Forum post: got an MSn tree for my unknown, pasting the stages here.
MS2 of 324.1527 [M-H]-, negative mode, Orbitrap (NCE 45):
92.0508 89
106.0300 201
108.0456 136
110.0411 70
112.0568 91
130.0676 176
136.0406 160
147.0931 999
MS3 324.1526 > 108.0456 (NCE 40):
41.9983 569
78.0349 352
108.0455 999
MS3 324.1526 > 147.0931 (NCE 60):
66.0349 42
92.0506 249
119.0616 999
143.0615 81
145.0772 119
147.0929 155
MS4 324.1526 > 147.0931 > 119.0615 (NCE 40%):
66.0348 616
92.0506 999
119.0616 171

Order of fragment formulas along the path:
C16H20F2N3O2- -(C10H14F2N2O)-> C6H6NO-
C16H20F2N3O2- -(C7H9F2NO2)-> C9H11N2- -(C2H4)-> C7H7N2-
Neutral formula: C16H21F2N3O2. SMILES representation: O=C(Nc1cnc2c(c1)CCCC2)N1CCC(F)(F)C(CO)C1.
